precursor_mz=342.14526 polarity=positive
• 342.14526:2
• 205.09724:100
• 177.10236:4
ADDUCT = [M+H]+
FORMULA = C18H19N3O4
FRAGMENTS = 205.09724 C11H13N2O2+, 177.10236 C10H13N2O+
SMILES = C1c2cc(=O)n(CC(=O)Nc3ccc4c(c3)OCO4)nc2CCC1C
INSTRUMENT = Orbitrap ID-X
COLLISION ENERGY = 15% (normalized)
